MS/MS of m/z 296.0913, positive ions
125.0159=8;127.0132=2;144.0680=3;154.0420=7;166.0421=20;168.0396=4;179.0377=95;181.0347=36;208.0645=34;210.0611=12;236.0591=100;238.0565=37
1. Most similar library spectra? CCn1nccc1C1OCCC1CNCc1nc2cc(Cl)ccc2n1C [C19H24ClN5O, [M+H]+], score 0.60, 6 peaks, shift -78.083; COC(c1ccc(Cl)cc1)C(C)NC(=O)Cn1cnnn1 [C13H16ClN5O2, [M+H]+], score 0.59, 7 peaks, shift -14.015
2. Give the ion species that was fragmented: [M+H]+
3. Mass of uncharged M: 295.0836
4. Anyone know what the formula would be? C12H14ClN5O2
5. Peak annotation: 166.0421 C9H9ClN+, 154.0420 C8H9ClN+, 125.0159 C7H6Cl+
6. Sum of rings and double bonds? 8
7. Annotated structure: COC(CNC(=O)Cn1cnnn1)c1cccc(Cl)c1
8. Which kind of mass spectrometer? Bruker timsTOF Pro 2
9. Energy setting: 20 eV
10. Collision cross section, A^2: 163.6
